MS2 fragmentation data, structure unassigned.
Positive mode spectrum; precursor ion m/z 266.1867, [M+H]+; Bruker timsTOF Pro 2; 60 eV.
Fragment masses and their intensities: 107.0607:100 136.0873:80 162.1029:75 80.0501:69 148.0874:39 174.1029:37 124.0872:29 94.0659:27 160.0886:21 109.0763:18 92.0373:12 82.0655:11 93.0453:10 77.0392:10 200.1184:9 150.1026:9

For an [M+H]+ ion, the uncharged species has mass 266.1867 - 1.0073 = 265.1794 Da.
We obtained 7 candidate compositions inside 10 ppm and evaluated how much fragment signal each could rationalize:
C14H23N3O2 +1.5 ppm, 88%
C9H24ClN7 +4.7 ppm, 4%
C7H20FN9O +7.3 ppm, 37%
Best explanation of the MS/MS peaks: C14H23N3O2 (+1.5 ppm, RDBE 5).
Interpreting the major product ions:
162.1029 C9H12N3+, loss of C5H12O2
148.0874 C8H10N3+, loss of C6H14O2
136.0873 C7H10N3+, loss of C7H14O2
107.0607 C6H7N2+, loss of C8H17NO2
80.0501 C5H6N+, loss of C9H18N2O2
Substructures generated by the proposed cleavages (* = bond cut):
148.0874 *CN(C*)c1ncc(C)c(C)n1
107.0607 *c1ncc(C)c(C)n1
Spectrum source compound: COCC1CN(c2ncc(C)c(C)n2)CC(C)(C)O1, C14H23N3O2.
